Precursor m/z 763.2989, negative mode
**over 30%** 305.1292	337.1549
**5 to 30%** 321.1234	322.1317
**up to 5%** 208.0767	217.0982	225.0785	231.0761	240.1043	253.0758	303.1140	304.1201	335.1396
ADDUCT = [2M-H]-
FORMULA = C21H22N2O5
GROUPS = carboxylic acid, amide, methoxy, benzene ring, pyrrolidine
SMILES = COc1ccc(C(=O)N2CCCC2)cc1NC(=O)c1cccc(CC(=O)O)c1
INSTRUMENT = Bruker timsTOF Pro 2
COLLISION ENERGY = 60 eV
CCS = 262.1
